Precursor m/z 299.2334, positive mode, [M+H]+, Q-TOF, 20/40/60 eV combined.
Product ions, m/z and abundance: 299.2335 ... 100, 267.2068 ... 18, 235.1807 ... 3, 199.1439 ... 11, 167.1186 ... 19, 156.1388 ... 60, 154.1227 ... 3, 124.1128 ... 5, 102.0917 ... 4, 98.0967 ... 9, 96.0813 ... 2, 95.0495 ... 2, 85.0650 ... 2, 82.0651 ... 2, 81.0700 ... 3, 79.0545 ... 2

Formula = C16H30N2O3
Smiles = N1(CCOC)CCC(CNC(=O)CC2(OC)CCC2)CC1
